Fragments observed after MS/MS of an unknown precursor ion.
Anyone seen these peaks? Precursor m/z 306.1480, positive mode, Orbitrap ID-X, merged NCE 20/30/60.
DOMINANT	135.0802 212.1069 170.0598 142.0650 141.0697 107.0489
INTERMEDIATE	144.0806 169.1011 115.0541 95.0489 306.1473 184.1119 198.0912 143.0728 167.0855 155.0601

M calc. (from [M+H]+): 306.1480 - 1.0073 = 305.1407 Da
Formula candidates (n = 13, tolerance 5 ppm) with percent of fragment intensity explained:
C10H17F2N7O2 -1.5 ppm, 79%
C13H16FN7O +2.3 ppm, 100%
C20H19NO2 -2.8 ppm, 99%
C11H21FN5O2P -3.2 ppm, 71%
C12H21ClFN5O -3.7 ppm, 61%
Rather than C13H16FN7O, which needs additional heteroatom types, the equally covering C20H19NO2 is selected (-2.8 ppm, RDBE 12).
Product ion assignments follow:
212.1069 C14H14NO+, loss of C6H6O
170.0598 C11H8NO+, loss of C9H12O
142.0650 C10H8N+, loss of C10H12O2
135.0802 C9H11O+, loss of C11H9NO
107.0489 C7H7O+, loss of C13H13NO
Matched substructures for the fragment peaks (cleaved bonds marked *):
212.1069 *C(CC)C(=O)Nc1cccc2ccccc12
170.0598 *C(=O)Nc1cccc2ccccc12
142.0650 *Nc1cccc2ccccc12
135.0802 *C(CC)Oc1ccccc1
Candidate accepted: CCC(Oc1ccccc1)C(=O)Nc1cccc2ccccc12, C20H19NO2.
